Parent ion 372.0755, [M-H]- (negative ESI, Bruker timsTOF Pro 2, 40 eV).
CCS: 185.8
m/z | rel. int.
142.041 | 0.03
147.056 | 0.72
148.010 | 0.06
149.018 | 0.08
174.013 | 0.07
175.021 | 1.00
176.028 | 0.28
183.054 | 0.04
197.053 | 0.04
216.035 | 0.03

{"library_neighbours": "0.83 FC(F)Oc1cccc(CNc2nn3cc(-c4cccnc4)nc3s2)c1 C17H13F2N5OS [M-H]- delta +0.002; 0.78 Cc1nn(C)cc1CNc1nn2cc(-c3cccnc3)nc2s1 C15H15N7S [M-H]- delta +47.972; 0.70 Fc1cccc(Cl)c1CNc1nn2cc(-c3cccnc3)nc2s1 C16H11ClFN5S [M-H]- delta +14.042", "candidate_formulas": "C14H14F3N5O2S (+2.0 ppm), C11H16ClN9O2S (-2.3 ppm), C11H13ClFN9O3 (+3.7 ppm), C17H13F2N5OS (+5.1 ppm); 137 CHNOPSFCl formulas within 10 ppm", "formula": "C17H13F2N5OS", "precursor_ion": "C17H12F2N5OS-", "smiles": "FC(F)Oc1ccccc1CNc1nn2cc(-c3cccnc3)nc2s1"}
